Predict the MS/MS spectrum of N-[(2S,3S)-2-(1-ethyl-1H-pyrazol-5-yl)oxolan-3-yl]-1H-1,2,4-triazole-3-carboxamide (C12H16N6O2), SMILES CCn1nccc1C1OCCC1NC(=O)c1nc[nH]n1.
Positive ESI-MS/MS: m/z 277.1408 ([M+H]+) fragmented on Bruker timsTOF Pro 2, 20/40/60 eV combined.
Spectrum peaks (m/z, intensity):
m/z 81.046: 17, m/z 95.026: 35, m/z 96.020: 54, m/z 109.077: 13, m/z 119.061: 20, m/z 147.092: 14, m/z 162.067: 22, m/z 163.063: 21, m/z 165.103: 26, m/z 178.098: 15, m/z 181.073: 70, m/z 190.098: 47, m/z 208.109: 82, m/z 241.120: 32, m/z 259.131: 100, m/z 277.141: 92
Ion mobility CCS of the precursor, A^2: 163.5
